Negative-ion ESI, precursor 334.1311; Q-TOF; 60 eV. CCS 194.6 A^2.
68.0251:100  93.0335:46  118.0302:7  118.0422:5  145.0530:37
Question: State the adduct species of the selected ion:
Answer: [M-H]-
Question: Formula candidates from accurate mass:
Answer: C18H17N5O2 (+0.5 ppm), C17H22ClN3O2 (-5.0 ppm), C12H19F2N5O4 (-6.4 ppm), C11H22FN7S2 (+6.5 ppm); 48 CHNOPSFCl formulas within 10 ppm
Question: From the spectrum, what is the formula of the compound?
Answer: C18H17N5O2
Question: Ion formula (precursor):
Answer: C18H16N5O2-
Question: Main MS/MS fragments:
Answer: 145.0530 C7H5N4-, 118.0302 C7H4NO-, 93.0335 C6H5O-, 68.0251 C2H2N3-
Question: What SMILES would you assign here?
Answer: O=C(NC1CCCOc2ccccc21)c1ccnc(-n2cncn2)c1
